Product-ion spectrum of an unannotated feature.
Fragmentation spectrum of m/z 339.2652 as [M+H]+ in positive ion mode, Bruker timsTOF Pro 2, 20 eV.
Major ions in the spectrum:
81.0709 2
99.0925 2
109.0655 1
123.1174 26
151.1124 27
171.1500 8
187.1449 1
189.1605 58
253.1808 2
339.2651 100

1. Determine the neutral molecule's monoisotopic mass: 338.2569
2. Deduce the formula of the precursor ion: C19H35N2O3+
3. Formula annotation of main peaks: 189.1605 C9H21N2O2+, 151.1124 C10H15O+, 123.1174 C9H15+
4. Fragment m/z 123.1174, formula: C9H15+
5. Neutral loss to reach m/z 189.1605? C10H14O
6. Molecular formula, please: C19H34N2O3
7. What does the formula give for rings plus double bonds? 4
8. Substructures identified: amide; alcohol; tertiary amine; piperazine
9. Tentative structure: CCOCC(O)CN1CCN(C(=O)C2C(C=C(C)C)C2(C)C)CC1
